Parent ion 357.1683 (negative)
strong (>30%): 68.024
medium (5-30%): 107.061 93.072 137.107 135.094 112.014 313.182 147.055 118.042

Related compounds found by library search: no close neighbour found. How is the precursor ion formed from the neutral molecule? [M-H]-. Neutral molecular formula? C17H22N6O3. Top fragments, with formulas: 135.094 C8H11N2-; 112.014 C3H2N3O2-; 107.061 C6H7N2-; 93.072 C7H9-; 68.024 C2H2N3-. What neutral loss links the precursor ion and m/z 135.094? C9H10N4O3. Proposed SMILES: C#CCCC1(CCC(=O)NC2CCCCC2n2cc(C(=O)O)nn2)N=N1. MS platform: Bruker timsTOF Pro 2. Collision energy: stepped 20/40/60 eV. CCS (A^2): 187.4.
